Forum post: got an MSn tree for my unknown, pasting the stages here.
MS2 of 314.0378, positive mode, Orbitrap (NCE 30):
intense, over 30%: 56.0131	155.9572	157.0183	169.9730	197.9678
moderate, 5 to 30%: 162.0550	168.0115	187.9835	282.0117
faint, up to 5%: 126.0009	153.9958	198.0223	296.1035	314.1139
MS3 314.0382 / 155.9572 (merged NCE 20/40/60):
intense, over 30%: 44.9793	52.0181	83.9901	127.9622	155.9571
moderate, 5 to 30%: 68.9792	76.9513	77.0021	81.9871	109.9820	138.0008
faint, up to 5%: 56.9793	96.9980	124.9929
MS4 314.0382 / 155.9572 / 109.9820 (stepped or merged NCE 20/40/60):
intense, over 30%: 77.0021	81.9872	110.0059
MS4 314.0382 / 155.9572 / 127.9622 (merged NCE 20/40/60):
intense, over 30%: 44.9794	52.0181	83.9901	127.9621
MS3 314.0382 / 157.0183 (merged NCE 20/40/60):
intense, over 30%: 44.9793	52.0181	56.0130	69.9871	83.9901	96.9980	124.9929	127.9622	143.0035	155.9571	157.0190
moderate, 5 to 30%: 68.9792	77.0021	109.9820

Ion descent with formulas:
C10H12N5O3S2+, minus C6H7NO2S gives C4H5N4OS+
Adduct	[M+H]+
Formula	C10H11N5O3S2
Smiles	COC(=O)c1sccc1NC(=O)CSc1nnnn1C
